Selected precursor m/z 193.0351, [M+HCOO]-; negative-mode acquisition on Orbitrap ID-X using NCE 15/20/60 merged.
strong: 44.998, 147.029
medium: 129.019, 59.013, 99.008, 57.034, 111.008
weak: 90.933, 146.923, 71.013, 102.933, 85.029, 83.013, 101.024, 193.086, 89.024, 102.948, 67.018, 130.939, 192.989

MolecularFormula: C5H8O5. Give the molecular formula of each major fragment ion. 147.029 C5H7O5-; 129.019 C5H5O4-; 111.008 C5H3O3-; 99.008 C4H3O3-; 71.013 C3H3O2-; 59.013 C2H3O2-; 57.034 C3H5O-; 44.998 CHO2-. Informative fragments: 59.013 = acetate or sugar cross-ring ion. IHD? 2. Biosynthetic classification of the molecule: Carbohydrates > Saccharides. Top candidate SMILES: O=C1OC(CO)C(O)C1O. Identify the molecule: D-Ribono-1,4-lactone.
